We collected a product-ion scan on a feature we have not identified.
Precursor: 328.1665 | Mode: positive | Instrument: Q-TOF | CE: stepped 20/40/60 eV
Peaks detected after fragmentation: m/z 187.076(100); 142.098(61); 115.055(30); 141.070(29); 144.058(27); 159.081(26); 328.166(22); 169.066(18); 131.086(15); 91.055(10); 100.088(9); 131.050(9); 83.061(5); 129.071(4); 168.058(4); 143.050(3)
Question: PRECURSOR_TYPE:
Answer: [M+H]+
Question: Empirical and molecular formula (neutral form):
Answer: C18H21N3O3
Question: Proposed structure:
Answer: Cc1nc(CCN(C)C(=O)C2CC23CCOc2ccccc23)no1
